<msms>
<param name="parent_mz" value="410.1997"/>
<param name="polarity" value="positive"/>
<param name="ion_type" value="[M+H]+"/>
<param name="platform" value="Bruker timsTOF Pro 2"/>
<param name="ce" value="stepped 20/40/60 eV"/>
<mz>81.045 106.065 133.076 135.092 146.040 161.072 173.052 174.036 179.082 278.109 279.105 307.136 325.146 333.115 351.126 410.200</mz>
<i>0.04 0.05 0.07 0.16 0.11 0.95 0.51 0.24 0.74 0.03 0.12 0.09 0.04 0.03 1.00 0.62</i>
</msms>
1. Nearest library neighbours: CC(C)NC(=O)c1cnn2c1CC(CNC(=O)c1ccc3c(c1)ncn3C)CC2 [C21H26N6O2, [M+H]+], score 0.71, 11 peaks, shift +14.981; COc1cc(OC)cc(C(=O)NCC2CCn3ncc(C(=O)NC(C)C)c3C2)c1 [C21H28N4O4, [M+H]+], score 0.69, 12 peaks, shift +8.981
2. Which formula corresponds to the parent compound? C22H24FN5O2
3. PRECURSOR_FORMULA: C22H25FN5O2+
4. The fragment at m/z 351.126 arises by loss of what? C3H9N
5. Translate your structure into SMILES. CC(C)NC(=O)c1cnn2c1CC(CNC(=O)c1cc(F)cc3cccnc13)CC2
6. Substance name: 6-fluoro-N-({3-[(propan-2-yl)carbamoyl]-4H,5H,6H,7H-pyrazolo[1,5-a]pyridin-5-yl}methyl)quinoline-8-carboxamide
